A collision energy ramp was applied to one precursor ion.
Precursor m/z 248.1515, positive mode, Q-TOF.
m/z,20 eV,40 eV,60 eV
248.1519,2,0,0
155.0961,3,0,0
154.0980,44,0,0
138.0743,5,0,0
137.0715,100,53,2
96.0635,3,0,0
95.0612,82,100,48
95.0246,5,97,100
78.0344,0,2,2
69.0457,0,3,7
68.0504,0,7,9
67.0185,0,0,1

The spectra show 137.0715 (C7H9N2O+) as the strongest signal at low energy, with 95.0246 (C4H3N2O+) taking its place at high energy.
Adduct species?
[M+H]+
Label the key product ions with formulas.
154.0980 C7H12N3O+, 137.0715 C7H9N2O+, 95.0612 C5H7N2+, 95.0246 C4H3N2O+
Neutral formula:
C12H17N5O
Candidate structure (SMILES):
CC(NC(=O)c1ccn(C(C)C)n1)c1cc[nH]n1
State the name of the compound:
1-(propan-2-yl)-N-[1-(1H-pyrazol-3-yl)ethyl]-1H-pyrazole-3-carboxamide
